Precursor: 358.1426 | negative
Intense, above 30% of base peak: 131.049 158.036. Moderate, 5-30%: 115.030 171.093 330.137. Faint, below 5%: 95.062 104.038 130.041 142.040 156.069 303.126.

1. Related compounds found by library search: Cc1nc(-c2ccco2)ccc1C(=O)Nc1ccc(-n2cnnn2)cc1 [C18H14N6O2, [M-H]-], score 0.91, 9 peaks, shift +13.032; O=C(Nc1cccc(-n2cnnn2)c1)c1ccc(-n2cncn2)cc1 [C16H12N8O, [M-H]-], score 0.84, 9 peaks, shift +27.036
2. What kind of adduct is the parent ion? [M-H]-
3. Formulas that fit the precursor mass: C19H17N7O (+1.2 ppm), C16H18FN7O2 (-2.0 ppm), C11H21N9O3S (+3.0 ppm), C18H22ClN5O (-3.9 ppm); 68 CHNOPSFCl formulas within 10 ppm
4. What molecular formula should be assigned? C19H17N7O
5. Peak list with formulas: 171.093 C11H11N2-, 156.069 C10H8N2-, 130.041 C7H4N3-, 95.062 C5H7N2-
6. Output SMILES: Cc1cc(C)n(-c2ccc(C(=O)Nc3ccc(-n4cnnn4)cc3)cc2)n1
7. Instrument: Bruker timsTOF Pro 2
8. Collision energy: 40 eV
9. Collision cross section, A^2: 198.9
